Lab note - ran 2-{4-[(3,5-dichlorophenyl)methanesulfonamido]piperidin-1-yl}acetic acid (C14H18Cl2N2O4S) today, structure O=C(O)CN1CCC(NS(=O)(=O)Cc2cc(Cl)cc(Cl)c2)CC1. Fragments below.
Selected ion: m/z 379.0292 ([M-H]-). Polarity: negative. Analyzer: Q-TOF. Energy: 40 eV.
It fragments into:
78.973; 13
111.092; 75 <C6H11N2->
144.962; 56 <C6H3Cl2->
157.097; 100 <C7H13N2O2->
158.977; 70 <C7H5Cl2->
161.040; 12
175.055; 39
176.064; 27
201.958; 16
237.949; 62 <C7H6Cl2NO2S->
299.070; 73
335.040; 13 <C13H17Cl2N2O2S->
Collision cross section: 191.6
